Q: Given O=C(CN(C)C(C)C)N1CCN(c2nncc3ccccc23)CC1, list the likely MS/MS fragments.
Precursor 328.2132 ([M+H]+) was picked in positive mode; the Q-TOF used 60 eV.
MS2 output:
{"mzs": [86.0968,102.0350,116.0501,117.0572,129.0461,131.0609,144.0692,146.0721,155.0603,158.0729,170.0726,172.0879,198.1032,215.1299],
 "intensities": [100,2,6,3,7,7,3,7,3,5,4,74,16,16]}
CCS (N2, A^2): 174.3
